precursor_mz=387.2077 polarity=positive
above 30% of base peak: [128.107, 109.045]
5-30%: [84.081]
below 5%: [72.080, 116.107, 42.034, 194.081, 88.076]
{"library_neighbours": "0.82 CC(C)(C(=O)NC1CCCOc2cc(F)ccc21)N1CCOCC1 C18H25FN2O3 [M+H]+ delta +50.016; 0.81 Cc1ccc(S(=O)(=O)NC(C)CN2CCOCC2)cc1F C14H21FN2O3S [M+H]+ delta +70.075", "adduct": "[M+H]+", "candidate_formulas": "C22H27FN2O3 (-0.4 ppm), C18H31F4O2P (+1.7 ppm), C24H31ClO2 (-2.2 ppm), C15H24F2N8O2 (+3.6 ppm); 37 CHNOPSFCl formulas within 5 ppm", "formula": "C22H27FN2O3", "precursor_ion": "C22H28FN2O3+", "fragments": "128.107 C7H14NO+; 109.045 C7H6F+; 84.081 C5H10N+", "smiles": "CC(C)(C(=O)NCc1ccc(OCc2cccc(F)c2)cc1)N1CCOCC1", "instrument": "Orbitrap ID-X", "collision_energy": "NCE 60%"}
